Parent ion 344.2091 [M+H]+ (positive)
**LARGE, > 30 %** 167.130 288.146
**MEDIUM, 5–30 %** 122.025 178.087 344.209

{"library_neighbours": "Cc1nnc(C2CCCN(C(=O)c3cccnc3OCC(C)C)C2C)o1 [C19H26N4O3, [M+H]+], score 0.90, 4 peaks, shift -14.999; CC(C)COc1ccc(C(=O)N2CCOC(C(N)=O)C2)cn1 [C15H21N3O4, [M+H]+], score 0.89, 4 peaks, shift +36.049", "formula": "C18H25N5O2", "neutral_losses": "C4H8 (butene) to 288.146", "smiles": "CC(C)COc1ncccc1C(=O)N1CCC(c2nncn2C)CC1", "instrument": "Bruker timsTOF Pro 2", "collision_energy": "20 eV", "ccs": "180.7"}
